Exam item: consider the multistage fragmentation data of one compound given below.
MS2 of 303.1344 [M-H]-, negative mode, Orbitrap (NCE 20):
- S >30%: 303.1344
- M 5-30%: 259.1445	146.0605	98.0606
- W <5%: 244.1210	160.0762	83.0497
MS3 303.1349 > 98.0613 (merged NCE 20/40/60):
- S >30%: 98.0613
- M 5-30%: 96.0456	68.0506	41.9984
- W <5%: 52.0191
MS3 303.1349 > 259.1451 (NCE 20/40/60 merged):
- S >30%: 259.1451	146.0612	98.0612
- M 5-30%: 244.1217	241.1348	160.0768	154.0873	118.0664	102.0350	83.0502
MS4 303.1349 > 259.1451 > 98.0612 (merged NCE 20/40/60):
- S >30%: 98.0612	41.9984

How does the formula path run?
C16H19N2O4- -(C11H11NO3)-> C5H8NO-
C16H19N2O4- -(CO2)-> C15H19N2O2- -(C10H11NO)-> C5H8NO-
formula: C16H20N2O4
smiles: CN(Cc1ccc(C(=O)O)cc1)C(=O)CN1CCCCC1=O
